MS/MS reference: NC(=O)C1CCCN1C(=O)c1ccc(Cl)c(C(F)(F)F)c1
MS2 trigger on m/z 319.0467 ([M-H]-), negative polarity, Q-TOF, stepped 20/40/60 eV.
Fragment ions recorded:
mass_to_charge 139.0505; rel 145
mass_to_charge 178.9884; rel 300
mass_to_charge 200.0535; rel 90
mass_to_charge 221.9934; rel 126
mass_to_charge 236.0283; rel 426
mass_to_charge 240.0643; rel 341
mass_to_charge 243.0581; rel 78
mass_to_charge 252.0241; rel 23
mass_to_charge 256.0350; rel 239
mass_to_charge 273.0055; rel 158
mass_to_charge 276.0410; rel 902
mass_to_charge 279.0347; rel 1000
mass_to_charge 299.0410; rel 86
mass_to_charge 301.0355; rel 198
mass_to_charge 302.0213; rel 41
mass_to_charge 319.0465; rel 140
Ion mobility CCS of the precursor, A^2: 166.2
